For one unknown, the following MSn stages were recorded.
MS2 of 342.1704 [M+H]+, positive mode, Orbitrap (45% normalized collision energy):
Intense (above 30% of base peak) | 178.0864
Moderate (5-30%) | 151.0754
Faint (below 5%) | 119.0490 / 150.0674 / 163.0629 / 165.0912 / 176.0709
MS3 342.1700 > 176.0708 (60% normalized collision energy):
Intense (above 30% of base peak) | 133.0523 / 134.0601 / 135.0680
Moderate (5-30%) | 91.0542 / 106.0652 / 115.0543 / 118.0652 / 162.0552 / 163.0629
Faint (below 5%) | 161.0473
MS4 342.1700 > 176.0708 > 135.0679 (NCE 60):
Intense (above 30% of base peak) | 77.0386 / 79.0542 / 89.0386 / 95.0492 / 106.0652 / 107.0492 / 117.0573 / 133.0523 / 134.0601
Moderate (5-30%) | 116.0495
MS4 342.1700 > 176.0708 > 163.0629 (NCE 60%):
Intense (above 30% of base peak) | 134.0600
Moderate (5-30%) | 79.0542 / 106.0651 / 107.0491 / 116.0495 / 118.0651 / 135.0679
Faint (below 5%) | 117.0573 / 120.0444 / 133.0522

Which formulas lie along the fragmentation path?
C20H24NO4+ -(C10H14O2)-> C10H10NO2+ -(C2HO)-> C8H9NO+
C20H24NO4+ -(C10H14O2)-> C10H10NO2+ -(CH)-> C9H9NO2+
{"formula": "C20H23NO4", "smiles": "C1CN2Cc3c(ccc(OC)c3OC)CC2c2cc(OC)c(O)cc21", "name": "(+)-Corypalmine"}
